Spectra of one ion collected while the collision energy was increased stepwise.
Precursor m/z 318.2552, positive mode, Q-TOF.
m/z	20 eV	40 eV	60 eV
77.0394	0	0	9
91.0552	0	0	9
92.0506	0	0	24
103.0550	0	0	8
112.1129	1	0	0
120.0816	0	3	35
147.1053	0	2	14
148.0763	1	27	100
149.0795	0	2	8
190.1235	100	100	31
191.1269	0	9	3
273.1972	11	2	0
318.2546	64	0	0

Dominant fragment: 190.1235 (C12H16NO+) at low energy, 148.0763 (C9H10NO+) at high energy.
Adduct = [M+H]+
Formula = C19H31N3O
Smiles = CCN(c1ccc(C(=O)NC2(CN(C)C)CCC2)cc1)C(C)C
